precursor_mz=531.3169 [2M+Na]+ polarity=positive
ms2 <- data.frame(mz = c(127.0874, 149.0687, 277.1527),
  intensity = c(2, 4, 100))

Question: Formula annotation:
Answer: C13H22N2O3
Question: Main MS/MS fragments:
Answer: 277.1527 C13H22N2NaO3+, 149.0687 C6H10N2NaO+
Question: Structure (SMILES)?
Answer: NC(=O)N1CCCC1COC(=O)CC1CCCC1
Question: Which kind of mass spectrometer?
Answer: Bruker timsTOF Pro 2
Question: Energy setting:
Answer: stepped 20/40/60 eV
Question: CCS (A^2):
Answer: 229.3
